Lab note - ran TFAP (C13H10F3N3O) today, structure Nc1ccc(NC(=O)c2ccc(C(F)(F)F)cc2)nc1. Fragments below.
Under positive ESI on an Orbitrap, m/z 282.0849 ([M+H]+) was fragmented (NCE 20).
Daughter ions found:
111.0554 16
173.0213 17
264.0747 91
282.0855 100
